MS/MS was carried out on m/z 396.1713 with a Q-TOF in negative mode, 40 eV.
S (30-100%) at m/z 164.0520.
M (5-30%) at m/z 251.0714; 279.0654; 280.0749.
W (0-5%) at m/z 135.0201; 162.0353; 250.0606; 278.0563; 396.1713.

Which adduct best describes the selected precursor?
[M-H]-
Elemental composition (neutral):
C22H24FN3O3
Q: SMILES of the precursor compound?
O=C1CCc2cc(C(=O)Nc3ncccc3OCC3CCCCC3)c(F)cc2N1
